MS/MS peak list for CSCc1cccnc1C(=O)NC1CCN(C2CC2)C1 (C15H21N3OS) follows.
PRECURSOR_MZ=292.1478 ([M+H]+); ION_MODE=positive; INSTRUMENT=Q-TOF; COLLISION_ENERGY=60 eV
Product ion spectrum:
65.0389 10 C5H5+
68.0500 4 C4H6N+
70.0653 5 C4H8N+
77.0385 4 C6H5+
78.0339 2 C5H4N+
80.0495 7 C5H6N+
82.0651 4 C5H8N+
92.0496 100 C6H6N+
94.0651 11 C6H8N+
95.0726 8 C6H9N+
104.0500 8 C7H6N+
108.0808 9 C7H10N+
110.0967 20 C7H12N+
136.0218 3 C7H6NS+
138.0369 11 C7H8NS+
153.1024 6 C8H13N2O+
CCS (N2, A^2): 165.8
